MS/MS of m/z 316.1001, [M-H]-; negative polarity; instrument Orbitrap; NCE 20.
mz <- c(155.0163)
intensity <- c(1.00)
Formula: C17H19NO3S
Name: N-phenyl-4-tosylbutanamide
Smiles: Cc1ccc(S(=O)(=O)CCCC(=O)Nc2ccccc2)cc1
